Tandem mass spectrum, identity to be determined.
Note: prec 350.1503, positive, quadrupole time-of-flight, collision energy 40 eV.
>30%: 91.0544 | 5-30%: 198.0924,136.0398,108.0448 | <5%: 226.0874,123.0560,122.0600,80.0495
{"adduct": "[M+H]+", "formula": "C20H19N3O3", "name": "N-{[2-(benzyloxy)pyridin-3-yl]methyl}-6-methyl-2-oxo-1,2-dihydropyridine-3-carboxamide", "smiles": "Cc1ccc(C(=O)NCc2cccnc2OCc2ccccc2)c(=O)[nH]1"}
